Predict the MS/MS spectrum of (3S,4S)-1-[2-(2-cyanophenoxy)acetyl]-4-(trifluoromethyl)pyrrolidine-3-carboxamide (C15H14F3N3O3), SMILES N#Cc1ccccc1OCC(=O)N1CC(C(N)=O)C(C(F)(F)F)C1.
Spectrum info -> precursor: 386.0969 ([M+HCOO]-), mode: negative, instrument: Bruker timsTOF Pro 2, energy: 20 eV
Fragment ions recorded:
mz,intensity
141.047,3
157.041,6
175.051,12
185.036,35
237.067,11
257.074,13
280.073,36
298.064,6
300.080,100
320.085,28
340.092,4
